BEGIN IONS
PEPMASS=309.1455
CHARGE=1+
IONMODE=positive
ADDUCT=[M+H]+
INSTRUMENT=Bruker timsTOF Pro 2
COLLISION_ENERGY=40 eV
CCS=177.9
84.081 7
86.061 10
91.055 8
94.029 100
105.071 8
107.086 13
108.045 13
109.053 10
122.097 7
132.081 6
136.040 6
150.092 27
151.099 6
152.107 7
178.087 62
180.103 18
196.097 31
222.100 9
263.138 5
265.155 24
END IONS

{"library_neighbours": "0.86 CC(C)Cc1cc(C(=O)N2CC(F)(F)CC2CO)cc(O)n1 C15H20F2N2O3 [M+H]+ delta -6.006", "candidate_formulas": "C15H20N2O5 (+3.3 ppm), C13H25FN2OS2 (-3.3 ppm), C15H20F4O2 (-5.6 ppm), C15H21ClN4O (-7.0 ppm); 34 CHNOPSFCl formulas within 10 ppm", "formula": "C15H20N2O5", "fragments": "265.155 C14H21N2O3+; 180.103 C10H14NO2+; 178.087 C10H12NO2+; 150.092 C9H12NO+; 94.029 C5H4NO+", "neutral_losses": "CO2 (carbon dioxide) to 265.155", "smiles": "CC(C)Cc1cc(C(=O)N2CCOCC2C(=O)O)cc(O)n1"}
